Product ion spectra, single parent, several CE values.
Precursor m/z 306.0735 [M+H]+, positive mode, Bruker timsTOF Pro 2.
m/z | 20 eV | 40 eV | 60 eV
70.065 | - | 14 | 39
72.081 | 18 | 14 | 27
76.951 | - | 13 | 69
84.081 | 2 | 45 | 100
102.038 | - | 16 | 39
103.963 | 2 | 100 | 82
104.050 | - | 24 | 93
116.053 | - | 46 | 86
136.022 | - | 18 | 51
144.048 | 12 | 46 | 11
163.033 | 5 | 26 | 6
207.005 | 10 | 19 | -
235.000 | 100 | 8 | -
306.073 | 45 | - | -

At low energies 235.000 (C10H7N2OS2+) dominates the spectrum; 84.081 (C5H10N+) does so at high energies.
fragments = 235.000 C10H7N2OS2+; 207.005 C9H7N2S2+; 163.033 C8H7N2S+; 144.048 C6H10NOS+; 116.053 C5H10NS+; 102.038 C4H8NS+; 84.081 C5H10N+; 72.081 C4H10N+
formula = C14H15N3OS2
smiles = O=C(CSc1nc(-c2ccccc2)ns1)N1CCCC1
